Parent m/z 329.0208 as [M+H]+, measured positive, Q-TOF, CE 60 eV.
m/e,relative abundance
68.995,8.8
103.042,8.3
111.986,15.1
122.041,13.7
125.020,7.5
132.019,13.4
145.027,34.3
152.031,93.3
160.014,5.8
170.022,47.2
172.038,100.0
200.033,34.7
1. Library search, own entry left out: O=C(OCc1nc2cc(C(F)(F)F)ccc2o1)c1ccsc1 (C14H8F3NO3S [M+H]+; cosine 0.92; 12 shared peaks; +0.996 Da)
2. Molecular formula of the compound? C13H7F3N2O3S
3. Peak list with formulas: 200.033 C9H5F3NO+; 172.038 C8H5F3N+; 170.022 C8H3F3N+; 103.042 C7H5N+; 68.995 CF3+
4. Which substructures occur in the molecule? ester, benzene ring, thiazole, trifluoromethyl
5. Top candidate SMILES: FC(F)(F)c1ccc2oc(COC(=O)c3cscn3)nc2c1
6. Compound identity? [5-(trifluoromethyl)-1,3-benzoxazol-2-yl]methyl 1,3-thiazole-4-carboxylate
